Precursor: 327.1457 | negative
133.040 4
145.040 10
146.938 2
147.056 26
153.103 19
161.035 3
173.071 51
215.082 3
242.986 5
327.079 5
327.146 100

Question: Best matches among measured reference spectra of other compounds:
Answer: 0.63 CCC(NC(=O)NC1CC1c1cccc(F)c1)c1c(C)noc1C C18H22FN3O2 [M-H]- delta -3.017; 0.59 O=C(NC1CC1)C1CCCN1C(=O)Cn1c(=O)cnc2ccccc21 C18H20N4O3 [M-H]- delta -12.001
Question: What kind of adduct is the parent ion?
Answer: [M-H]-
Question: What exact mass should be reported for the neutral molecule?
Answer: 328.1535
Question: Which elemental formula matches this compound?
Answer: C17H20N4O3
Question: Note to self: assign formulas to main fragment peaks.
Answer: 173.071 C10H9N2O-, 153.103 C8H13N2O-, 147.056 C8H7N2O-, 145.040 C8H5N2O-, 133.040 C7H5N2O-
Question: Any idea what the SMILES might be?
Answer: O=C1CC(C(=O)N2CCN(C(=O)C3CC3)CC2)c2cccnc2N1
Question: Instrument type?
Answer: Orbitrap ID-X
Question: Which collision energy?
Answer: NCE 20
